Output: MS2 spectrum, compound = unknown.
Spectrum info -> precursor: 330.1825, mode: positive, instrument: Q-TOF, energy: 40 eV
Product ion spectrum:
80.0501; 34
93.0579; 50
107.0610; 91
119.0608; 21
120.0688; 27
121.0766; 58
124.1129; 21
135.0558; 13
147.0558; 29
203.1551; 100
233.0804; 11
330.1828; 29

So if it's [M+H]+, the molecule itself is 330.1825 - 1.0073 = 329.1752 Da.
34 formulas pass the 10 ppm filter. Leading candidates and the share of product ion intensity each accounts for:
C18H23N3O3 +3.9 ppm, 100%
C12H24N7O2P +7.0 ppm, 98%
C13H21F2N7O -7.1 ppm, 98%
Result: C18H23N3O3 explains the most MS/MS signal at +3.9 ppm, RDBE 9.
Main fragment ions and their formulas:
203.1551 C13H19N2+, loss of C5H5NO3
121.0766 C7H9N2+, loss of C11H15NO3
107.0610 C6H7N2+, loss of C12H17NO3
93.0579 C6H7N+, loss of C12H17N2O3
80.0501 C5H6N+, loss of C13H18N2O3
Fragmentation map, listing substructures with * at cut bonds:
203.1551 *N(Cc1ccncc1)CC1CCCCC1
121.0766 *CN(*)Cc1ccncc1
107.0610 *N(*)Cc1ccncc1
93.0579 *Cc1ccncc1
The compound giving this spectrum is N-(cyclohexylmethyl)-3-methoxy-N-[(pyridin-4-yl)methyl]-1,2-oxazole-5-carboxamide, C18H23N3O3, SMILES COc1cc(C(=O)N(Cc2ccncc2)CC2CCCCC2)on1.
